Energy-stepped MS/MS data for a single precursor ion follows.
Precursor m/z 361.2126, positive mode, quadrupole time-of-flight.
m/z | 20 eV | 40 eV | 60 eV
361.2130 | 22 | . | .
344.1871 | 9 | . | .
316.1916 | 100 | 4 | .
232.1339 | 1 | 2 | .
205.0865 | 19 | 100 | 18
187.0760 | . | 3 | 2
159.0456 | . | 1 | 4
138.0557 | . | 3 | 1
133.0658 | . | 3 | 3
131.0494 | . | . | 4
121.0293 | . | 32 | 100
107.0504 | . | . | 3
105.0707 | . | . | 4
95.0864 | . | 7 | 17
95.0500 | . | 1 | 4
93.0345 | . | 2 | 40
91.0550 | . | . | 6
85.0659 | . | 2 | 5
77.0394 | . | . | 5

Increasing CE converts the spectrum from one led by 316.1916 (C19H26NO3+) to one led by 121.0293 (C7H5O2+).
1. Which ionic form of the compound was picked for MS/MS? [M+H]+
2. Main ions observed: 316.1916 C19H26NO3+; 205.0865 C12H13O3+; 121.0293 C7H5O2+; 95.0864 C7H11+; 93.0345 C6H5O+
3. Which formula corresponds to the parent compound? C20H28N2O4
4. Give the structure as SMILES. NC(=O)C1CCC(CNC(=O)c2cccc(OCC3CCCO3)c2)CC1
